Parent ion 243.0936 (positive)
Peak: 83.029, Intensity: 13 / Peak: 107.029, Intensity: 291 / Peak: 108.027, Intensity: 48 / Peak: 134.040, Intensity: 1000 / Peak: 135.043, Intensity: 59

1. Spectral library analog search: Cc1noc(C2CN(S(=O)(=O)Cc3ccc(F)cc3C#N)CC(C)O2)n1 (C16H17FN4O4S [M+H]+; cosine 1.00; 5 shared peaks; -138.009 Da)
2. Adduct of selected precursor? [M+H]+
3. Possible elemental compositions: C14H11FN2O (+3.2 ppm), C13H16ClFO (-4.3 ppm), C14H14N2S (-6.0 ppm), C7H8F2N8 (+9.6 ppm); 18 CHNOPSFCl formulas within 10 ppm
4. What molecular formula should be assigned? C14H11FN2O
5. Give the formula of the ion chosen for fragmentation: C14H12FN2O+
6. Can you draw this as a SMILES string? Cc1cccn(Cc2ccc(C#N)cc2F)c1=O
7. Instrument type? Bruker timsTOF Pro 2
8. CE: 40 eV
9. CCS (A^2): 155.0
